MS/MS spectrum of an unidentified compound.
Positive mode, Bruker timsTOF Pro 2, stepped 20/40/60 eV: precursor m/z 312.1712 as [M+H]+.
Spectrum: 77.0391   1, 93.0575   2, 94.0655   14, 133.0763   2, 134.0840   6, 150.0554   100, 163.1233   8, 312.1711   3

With [M+H]+ as the ion type, we get M = 312.1712 - 1.0073 = 311.1639.
Q: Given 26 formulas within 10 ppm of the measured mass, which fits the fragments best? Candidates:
C18H21N3O2 +1.8 ppm, 99%
C15H22FN3O3 -1.9 ppm, 99%
C16H26NO3P -3.6 ppm, 88%
C17H26ClNO2 -4.1 ppm, 87%
C15H25N3O2S -9.1 ppm, 99%
Tied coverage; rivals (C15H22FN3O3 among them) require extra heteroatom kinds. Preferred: C18H21N3O2, +1.8 ppm, RDBE 10.
Reading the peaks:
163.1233 C10H15N2+, loss of C8H7NO2
150.0554 C8H8NO2+, loss of C10H14N2
134.0840 C8H10N2+, loss of C10H12NO2
94.0655 C6H8N+, loss of C12H14N2O2
Here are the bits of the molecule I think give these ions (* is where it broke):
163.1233 *N1CCN(CC)c2ccccc21
150.0554 *C(=O)c1c(C)cc(C)[nH]c1=O
134.0840 *N1CCN(*)c2ccccc21
Structure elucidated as CCN1CCN(C(=O)c2c(C)cc(C)[nH]c2=O)c2ccccc21; its formula is C18H21N3O2.
